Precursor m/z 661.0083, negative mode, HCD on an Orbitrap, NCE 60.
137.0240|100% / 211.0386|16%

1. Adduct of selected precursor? [M-H]-
2. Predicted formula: C27H22N2O10S4
3. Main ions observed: 137.0240 C7H5O3-
4. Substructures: ester; lactam; aldehyde; phenol; alcohol; methoxy; benzene ring
5. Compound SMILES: COc1ccc(C(=O)OC2C=COC=C3C2N2C(=O)C4SSSSC2(C(=O)N4C)C3O)cc1Oc1cc(C=O)ccc1O
6. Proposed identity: Secoemestrin C
7. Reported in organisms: Aspergillus foveolatus
